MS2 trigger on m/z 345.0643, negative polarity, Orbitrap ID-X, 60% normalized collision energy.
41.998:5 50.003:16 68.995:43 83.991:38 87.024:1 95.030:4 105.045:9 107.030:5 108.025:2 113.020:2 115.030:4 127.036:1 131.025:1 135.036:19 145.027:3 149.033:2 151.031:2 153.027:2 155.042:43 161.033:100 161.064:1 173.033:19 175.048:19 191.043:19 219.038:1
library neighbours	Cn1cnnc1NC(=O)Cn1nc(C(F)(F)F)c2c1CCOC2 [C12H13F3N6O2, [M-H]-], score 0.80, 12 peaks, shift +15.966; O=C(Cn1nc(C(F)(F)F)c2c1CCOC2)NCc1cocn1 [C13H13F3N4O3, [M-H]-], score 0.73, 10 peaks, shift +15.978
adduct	[M-H]-
formula	C13H13F3N4O2S
smiles	O=C(Cn1nc(C(F)(F)F)c2c1CCOC2)NCc1nccs1
